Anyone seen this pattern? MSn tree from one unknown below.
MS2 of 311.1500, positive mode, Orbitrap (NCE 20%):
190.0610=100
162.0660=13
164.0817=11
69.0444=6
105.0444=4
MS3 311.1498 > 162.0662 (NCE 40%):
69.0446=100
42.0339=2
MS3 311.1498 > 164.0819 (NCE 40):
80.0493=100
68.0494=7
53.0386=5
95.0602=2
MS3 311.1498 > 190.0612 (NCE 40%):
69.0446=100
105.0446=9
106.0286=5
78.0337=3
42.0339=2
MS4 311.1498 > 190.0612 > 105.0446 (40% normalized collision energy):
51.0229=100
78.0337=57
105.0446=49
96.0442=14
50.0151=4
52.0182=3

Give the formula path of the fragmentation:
C17H19N4O2+ -(C9H11NO)-> C8H8N3O+
C17H19N4O2+ -(C9H9NO)-> C8H10N3O+
C17H19N4O2+ -(C8H11N)-> C9H8N3O2+ -(C3H3NO2)-> C6H5N2+
Adduct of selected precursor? [M+H]+
Based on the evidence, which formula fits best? C17H18N4O2
Annotated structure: CCc1ccccc1NC(=O)c1cccn1Cc1noc(C)n1
